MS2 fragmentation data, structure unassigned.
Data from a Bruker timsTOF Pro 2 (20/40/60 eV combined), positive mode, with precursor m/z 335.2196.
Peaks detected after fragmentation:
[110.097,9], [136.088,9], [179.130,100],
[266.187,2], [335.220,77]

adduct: [M+H]+
formula: C16H26N6O2
smiles: O=C(CN1CCCC(Cn2cncn2)C1)NC1CCCCNC1=O
